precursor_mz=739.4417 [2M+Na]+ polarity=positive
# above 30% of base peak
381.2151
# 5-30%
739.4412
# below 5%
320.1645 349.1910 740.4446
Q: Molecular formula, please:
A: C21H30N2O3
Q: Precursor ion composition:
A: C42H60N4NaO6+
Q: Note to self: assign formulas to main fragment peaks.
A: 381.2151 C21H30N2NaO3+
Q: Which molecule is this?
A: N-[2-(azepan-1-yl)-2-oxoethyl]-N-ethyl-3,3-dimethyl-2,3-dihydro-1-benzofuran-7-carboxamide
Q: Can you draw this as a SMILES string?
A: CCN(CC(=O)N1CCCCCC1)C(=O)c1cccc2c1OCC2(C)C
Q: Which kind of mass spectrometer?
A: Bruker timsTOF Pro 2
Q: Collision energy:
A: stepped 20/40/60 eV
Q: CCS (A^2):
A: 267.3
